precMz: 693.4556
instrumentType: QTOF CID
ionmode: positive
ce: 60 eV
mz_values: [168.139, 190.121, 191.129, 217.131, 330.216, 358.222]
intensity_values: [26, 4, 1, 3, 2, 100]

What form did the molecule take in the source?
[2M+Na]+
From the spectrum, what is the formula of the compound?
C17H29N5O2
Main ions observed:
358.222 C17H29N5NaO2+, 190.121 C10H17NNaO+, 168.139 C10H18NO+
Can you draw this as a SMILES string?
C1CCC2(CCCN(Cc3nnnn3CC3CCOCC3)C2)OC1
